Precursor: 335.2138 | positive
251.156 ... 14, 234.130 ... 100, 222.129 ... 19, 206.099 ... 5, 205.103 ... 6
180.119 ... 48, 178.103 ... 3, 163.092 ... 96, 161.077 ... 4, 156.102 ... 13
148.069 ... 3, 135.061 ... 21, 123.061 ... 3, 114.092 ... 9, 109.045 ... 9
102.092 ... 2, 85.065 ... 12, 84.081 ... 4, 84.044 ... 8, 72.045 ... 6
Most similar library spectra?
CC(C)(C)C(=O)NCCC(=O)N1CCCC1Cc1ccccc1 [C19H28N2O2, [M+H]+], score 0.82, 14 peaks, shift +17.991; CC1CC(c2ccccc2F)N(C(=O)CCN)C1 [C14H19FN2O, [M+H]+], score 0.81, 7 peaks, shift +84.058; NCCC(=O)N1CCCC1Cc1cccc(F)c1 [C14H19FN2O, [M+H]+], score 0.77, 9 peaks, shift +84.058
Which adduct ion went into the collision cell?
[M+H]+
Possible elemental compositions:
C19H27FN2O2 (+2.6 ppm), C14H28ClFN6 (+5.2 ppm), C16H28F6 (-9.0 ppm); 22 CHNOPSFCl formulas within 10 ppm
Formula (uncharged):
C19H27FN2O2
What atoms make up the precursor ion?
C19H28FN2O2+
Q: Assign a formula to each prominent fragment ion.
251.156 C14H20FN2O+; 234.130 C14H17FNO+; 222.129 C13H17FNO+; 180.119 C11H15FN+; 163.092 C11H12F+; 156.102 C8H14NO2+; 135.061 C9H8F+; 85.065 C5H9O+
Structurally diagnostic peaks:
109.045 = fluorobenzyl
Compound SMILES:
c1cc(F)cc(C2C(C)CCN2C(=O)CCNC(=O)CC(C)C)c1
Instrument:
Bruker timsTOF Pro 2
Energy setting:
40 eV
Collision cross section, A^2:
183.7
